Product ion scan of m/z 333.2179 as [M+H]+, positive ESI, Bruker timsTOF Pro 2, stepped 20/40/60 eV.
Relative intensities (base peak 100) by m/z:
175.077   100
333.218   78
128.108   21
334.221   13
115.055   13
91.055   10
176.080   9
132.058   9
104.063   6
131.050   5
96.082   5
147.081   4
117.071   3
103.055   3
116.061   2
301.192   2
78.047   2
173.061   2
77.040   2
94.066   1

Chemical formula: C19H28N2O3. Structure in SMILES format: c1cc(C(=O)N(C)CC2CC(OC)CN2C)cc(C2CC2)c1OC.
